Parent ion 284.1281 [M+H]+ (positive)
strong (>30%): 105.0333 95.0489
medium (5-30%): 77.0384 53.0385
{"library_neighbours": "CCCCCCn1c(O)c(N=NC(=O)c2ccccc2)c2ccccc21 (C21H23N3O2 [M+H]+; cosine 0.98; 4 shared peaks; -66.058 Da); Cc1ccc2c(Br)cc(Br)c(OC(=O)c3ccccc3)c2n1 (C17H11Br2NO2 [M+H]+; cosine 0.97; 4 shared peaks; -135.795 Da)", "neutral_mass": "283.1208", "candidate_formulas": "C17H17NO3 (-0.1 ppm), C8H19FN5O3P (-0.5 ppm), C10H23ClN3O2P (-2.9 ppm), C14H18FNO4 (-4.1 ppm); 15 CHNOPSFCl formulas within 5 ppm", "formula": "C17H17NO3", "precursor_ion": "C17H18NO3+", "diagnostic_ions": "105.0333 = benzoyl, 77.0384 = phenyl", "class": "Amino acids, peptides, and analogues", "groups": "ester, amide, methoxy, benzene ring", "smiles": "COC(=O)C(Cc1ccccc1)NC(=O)c1ccccc1", "name": "N-Benzoyl-L-Phenylalanine Methyl Ester", "instrument": "Orbitrap ID-X", "collision_energy": "NCE 60"}
